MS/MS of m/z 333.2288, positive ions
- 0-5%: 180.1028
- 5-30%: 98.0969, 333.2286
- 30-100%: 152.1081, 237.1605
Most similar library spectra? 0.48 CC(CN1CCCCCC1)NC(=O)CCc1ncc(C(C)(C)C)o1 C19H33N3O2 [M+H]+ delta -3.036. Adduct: [M+H]+. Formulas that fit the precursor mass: C18H28N4O2 (+0.9 ppm), C11H28N10S (-1.2 ppm), C13H29ClN8 (+3.5 ppm), C16H33N2O3P (-4.1 ppm), C15H32N4O2S (-9.3 ppm); 14 CHNOPSFCl formulas within 10 ppm. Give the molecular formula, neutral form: C18H28N4O2. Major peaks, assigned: 237.1605 C13H21N2O2+, 152.1081 C9H14NO+, 98.0969 C6H12N+. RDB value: 7. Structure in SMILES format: CCN1CC(C(=O)N2CCCCC2Cn2nc(C)cc2C)CC1=O. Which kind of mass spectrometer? Bruker timsTOF Pro 2. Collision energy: stepped 20/40/60 eV. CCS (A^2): 176.9.
